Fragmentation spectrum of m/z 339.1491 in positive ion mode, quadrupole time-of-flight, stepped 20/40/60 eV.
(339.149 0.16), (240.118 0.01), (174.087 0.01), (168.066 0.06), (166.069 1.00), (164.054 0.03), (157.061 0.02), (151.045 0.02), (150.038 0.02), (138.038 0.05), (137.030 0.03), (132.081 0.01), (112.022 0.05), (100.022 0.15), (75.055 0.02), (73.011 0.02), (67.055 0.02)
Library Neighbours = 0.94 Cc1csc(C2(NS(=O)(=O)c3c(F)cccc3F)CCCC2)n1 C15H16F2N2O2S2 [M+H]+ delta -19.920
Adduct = [M+H]+
Neutral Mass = 338.1413
Candidate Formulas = C15H20ClFN6 (-1.1 ppm), C15H22N4O3S (+1.7 ppm), C17H23ClN2O3 (+6.2 ppm), C19H24ClFO2 (-9.1 ppm); 53 CHNOPSFCl formulas within 10 ppm
Formula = C15H22N4O3S
Precursor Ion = C15H23N4O3S+
Fragments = 166.069 C9H12NS+; 164.054 C9H10NS+; 138.038 C7H8NS+; 112.022 C5H6NS+; 100.022 C4H6NS+
Groups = amide; thiazole
Smiles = CC(=O)NCC(=O)NCC(=O)NC1(c2nc(C)cs2)CCCC1
